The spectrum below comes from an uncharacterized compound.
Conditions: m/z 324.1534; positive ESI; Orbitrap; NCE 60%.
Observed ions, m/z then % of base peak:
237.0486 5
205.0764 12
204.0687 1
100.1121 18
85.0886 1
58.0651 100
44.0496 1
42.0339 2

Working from [M+H]+: M = 324.1534 - 1.0073 = 323.1461 Da.
Considering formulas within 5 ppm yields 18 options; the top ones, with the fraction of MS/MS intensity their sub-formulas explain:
C19H21N3S +1.6 ppm, 100%
C11H22F5N3S +2.1 ppm, 100%
C11H17N9O3 +2.1 ppm, 91%
C9H19F2N9S +2.8 ppm, 99%
C11H25N5O2S2 +3.6 ppm, 100%
Candidate C19H21N3S preferred (+1.6 ppm, RDBE 11); candidates such as C11H22F5N3S achieve the same coverage only with more heteroatom kinds.
Fragment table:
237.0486 C14H9N2S+, loss of C5H13N
205.0764 C14H9N2+, loss of C5H13NS
100.1121 C6H14N+, loss of C13H8N2S
58.0651 C3H8N+, loss of C16H14N2S; dimethyliminium
It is Cyamemazine, C19H21N3S; SMILES string CC(CN(C)C)CN1c2ccccc2Sc2ccc(C#N)cc21.
What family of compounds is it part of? Benzothiazines / Phenothiazines
